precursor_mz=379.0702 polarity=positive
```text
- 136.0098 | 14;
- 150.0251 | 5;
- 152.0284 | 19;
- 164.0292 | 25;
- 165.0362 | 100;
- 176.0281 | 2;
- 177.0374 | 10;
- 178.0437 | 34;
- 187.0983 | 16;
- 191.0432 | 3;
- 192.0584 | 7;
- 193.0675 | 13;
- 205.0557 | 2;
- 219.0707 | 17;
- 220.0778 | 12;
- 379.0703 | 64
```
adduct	[M+H]+
candidate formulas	C16H15FN4O2S2 (+2.3 ppm), C14H19Cl2F3O4 (+4.4 ppm), C11H16ClFN8S2 (+4.6 ppm); 181 CHNOPSFCl formulas within 10 ppm
formula	C16H15FN4O2S2
precursor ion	C16H16FN4O2S2+
smiles	O=S(=O)(c1ccc(F)cc1)N1CCN(c2ncnc3ccsc23)CC1
instrument	Bruker timsTOF Pro 2
collision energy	40 eV
ccs	182.4
